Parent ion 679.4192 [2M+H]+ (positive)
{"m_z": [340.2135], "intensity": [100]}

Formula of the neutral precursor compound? C19H25N5O. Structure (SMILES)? Cc1c(C(=O)N2CC(C)Cc3ccccc32)nnn1C1CCNCC1. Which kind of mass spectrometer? Bruker timsTOF Pro 2. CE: 20 eV. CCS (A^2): 267.6.
